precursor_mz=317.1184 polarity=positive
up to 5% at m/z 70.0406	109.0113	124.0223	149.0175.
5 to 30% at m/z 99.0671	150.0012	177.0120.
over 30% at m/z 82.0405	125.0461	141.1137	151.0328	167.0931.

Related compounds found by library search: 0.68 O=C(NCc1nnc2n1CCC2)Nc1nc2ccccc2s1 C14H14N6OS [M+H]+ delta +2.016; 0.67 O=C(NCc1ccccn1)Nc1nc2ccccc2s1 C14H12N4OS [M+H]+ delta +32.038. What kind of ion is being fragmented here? [M+H]+. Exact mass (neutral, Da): 316.1106. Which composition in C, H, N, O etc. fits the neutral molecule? C14H16N6OS. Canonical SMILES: CC(C)n1cnnc1CNC(=O)Nc1nc2ccccc2s1. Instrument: Bruker timsTOF Pro 2. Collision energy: 20/40/60 eV combined. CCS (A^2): 177.4.
